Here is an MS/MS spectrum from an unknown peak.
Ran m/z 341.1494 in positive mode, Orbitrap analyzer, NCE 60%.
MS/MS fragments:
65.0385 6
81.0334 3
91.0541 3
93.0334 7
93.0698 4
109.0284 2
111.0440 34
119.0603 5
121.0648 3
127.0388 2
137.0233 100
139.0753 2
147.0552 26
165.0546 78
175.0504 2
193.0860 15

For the [M+H]+ case the neutral comes to 341.1494 - 1.0073 = 340.1421 Da.
Tolerance 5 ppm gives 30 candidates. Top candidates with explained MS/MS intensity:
C19H20N2O4 -0.5 ppm, 100%
C13H21N6O3P +2.5 ppm, 100%
C14H23F3N2O2S -3.3 ppm, 89%
C16H21FN2O5 -3.9 ppm, 100%
C12H17FN8O3 +4.0 ppm, 100%
Coverage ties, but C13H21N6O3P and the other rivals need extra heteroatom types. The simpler C19H20N2O4 is right (-0.5 ppm; RDBE 11).
Interpretation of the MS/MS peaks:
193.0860 C11H13O3+, loss of C8H8N2O
165.0546 C9H9O3+, loss of C10H12N2O
147.0552 C8H7N2O+, loss of C11H14O3
119.0603 C7H7N2+, loss of C12H14O4
93.0698 C7H9+, loss of C12H12N2O4
Result: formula C19H20N2O4, SMILES CCOc1ccc(C(=O)Nc2ccc3c(c2)CC(=O)N3)cc1OCC
